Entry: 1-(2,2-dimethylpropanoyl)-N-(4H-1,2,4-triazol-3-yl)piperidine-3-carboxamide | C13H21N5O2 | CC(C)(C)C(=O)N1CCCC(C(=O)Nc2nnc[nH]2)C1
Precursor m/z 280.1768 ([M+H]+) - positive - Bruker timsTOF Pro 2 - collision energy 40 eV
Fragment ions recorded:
large, 30-100%: 84.0810 / 112.0769
medium, 5-30%: 85.0513 / 97.0522 / 100.0767 / 110.0615 / 167.0928 / 168.1401
small, 0-5%: 82.0664 / 111.0293 / 149.0852 / 167.0961 / 169.1080 / 178.1069
CCS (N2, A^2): 162.7
